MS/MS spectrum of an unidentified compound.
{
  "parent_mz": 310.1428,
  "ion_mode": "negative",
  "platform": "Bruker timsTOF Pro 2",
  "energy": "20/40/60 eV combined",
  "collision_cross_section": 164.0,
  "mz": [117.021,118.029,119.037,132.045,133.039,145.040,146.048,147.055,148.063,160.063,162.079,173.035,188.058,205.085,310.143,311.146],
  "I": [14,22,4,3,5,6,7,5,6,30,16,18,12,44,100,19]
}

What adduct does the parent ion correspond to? [M-H]-. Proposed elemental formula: C15H17N7O. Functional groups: amide; aniline nitrogen; pyridine; imidazole; pyrimidine. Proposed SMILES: CN(CC(=O)NCCc1ccccn1)c1ncnc2nc[nH]c12. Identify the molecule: 2-[methyl(7H-purin-6-yl)amino]-N-[2-(pyridin-2-yl)ethyl]acetamide.
